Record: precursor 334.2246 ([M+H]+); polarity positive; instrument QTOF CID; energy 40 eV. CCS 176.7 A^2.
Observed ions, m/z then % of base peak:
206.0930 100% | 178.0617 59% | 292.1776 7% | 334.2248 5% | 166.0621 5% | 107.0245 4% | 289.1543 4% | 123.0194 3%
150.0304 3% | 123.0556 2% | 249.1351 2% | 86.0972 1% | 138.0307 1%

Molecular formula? C17H27N5O2
Top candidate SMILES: CCn1cc(C#N)c(=O)n(CCCN2CCN(C(C)C)CC2)c1=O
